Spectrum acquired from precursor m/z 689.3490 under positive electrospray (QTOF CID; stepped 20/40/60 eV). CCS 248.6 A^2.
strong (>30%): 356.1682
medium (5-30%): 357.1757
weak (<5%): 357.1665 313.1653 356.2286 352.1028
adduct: [2M+Na]+
formula: C16H23N5O3
smiles: c1(CN(C)C(=O)c2nn(CC)c3c2CC(C)OC3C)nc(C)no1
